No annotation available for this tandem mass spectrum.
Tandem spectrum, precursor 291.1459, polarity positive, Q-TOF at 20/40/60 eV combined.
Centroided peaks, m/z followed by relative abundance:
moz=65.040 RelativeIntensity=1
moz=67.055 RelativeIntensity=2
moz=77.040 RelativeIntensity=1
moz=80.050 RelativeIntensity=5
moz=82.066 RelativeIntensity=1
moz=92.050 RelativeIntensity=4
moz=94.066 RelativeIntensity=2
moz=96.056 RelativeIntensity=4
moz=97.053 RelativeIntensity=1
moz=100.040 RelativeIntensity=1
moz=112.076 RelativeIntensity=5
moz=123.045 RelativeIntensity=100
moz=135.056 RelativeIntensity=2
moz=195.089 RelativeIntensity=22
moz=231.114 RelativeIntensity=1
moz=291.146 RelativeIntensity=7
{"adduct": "[M+H]+", "neutral_mass": "290.1379", "precursor_ion": "C14H19N4O3+", "formula": "C14H18N4O3", "rdbe": "8", "groups": "amide; methoxy; pyrrolidine; furan", "name": "4-[(3S,4S)-1-(3,5-dimethylfuran-2-carbonyl)-4-methoxypyrrolidin-3-yl]-1H-1,2,3-triazole", "smiles": "COC1CN(C(=O)c2oc(C)cc2C)CC1c1c[nH]nn1"}
